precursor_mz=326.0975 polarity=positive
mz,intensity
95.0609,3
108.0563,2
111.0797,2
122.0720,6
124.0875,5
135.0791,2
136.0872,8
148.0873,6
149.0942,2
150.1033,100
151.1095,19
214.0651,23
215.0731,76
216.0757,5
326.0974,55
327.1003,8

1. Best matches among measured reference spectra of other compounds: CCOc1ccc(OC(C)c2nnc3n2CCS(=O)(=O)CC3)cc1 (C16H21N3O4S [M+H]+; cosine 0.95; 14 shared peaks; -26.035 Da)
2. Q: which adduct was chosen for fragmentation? [M+H]+
3. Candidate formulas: C10H19ClF3NO5 (-0.5 ppm), C12H10F3N7O (+1.0 ppm), C14H16FN3O3S (+1.8 ppm), C9H11F4N7O2 (-2.5 ppm), C10H15N9S2 (+3.2 ppm); 63 CHNOPSFCl formulas within 10 ppm
4. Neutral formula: C14H16FN3O3S
5. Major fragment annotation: 148.0873 C8H10N3+, 136.0872 C7H10N3+
6. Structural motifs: sulfone, benzene ring, aryl fluoride
7. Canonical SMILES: CC(Oc1ccc(F)cc1)c1nnc2n1CCS(=O)(=O)CC2
8. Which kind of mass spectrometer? Bruker timsTOF Pro 2
9. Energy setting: stepped 20/40/60 eV
10. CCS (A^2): 174.3
